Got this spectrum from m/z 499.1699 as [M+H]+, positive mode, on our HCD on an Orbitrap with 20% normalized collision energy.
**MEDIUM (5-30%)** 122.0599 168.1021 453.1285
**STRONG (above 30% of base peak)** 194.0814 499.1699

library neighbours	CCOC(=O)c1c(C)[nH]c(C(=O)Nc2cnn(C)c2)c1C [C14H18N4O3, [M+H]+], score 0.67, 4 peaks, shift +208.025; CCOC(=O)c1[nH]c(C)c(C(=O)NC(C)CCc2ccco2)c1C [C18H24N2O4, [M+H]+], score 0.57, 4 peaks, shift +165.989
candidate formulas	C24H21F3N6O3 (-0.2 ppm), C13H33Cl2N8O6P (-2.3 ppm), C17H35FO11S2 (+4.3 ppm); 206 CHNOPSFCl formulas within 5 ppm
formula	C24H21F3N6O3
fragments	453.1285 C22H16F3N6O2+; 194.0814 C10H12NO3+; 168.1021 C9H14NO2+; 122.0599 C7H8NO+
smiles	CCOCCn1cc(C(=O)Nc2ccc(-n3nc(-c4cccnc4)cc3C(F)(F)F)cn2)ccc1=O
